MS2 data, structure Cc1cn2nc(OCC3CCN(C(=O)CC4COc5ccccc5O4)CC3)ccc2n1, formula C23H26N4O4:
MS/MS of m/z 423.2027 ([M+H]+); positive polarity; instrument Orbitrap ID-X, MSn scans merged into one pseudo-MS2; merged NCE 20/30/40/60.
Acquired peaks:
  42.034   5 <C2H4N+>
  54.034   6 <C3H4N+>
  56.049   4 <C3H6N+>
  69.070   4 <C5H9+>
  95.060   5
  98.096   100 <C6H12N+>
  122.071   4 <C6H8N3+>
  135.044   5 <C8H7O2+>
  150.066   92 <C7H8N3O+>
  274.144   9 <C16H20NO3+>
  326.113   5 <C17H16N3O4+>
  423.201   37 <C23H27N4O4+>
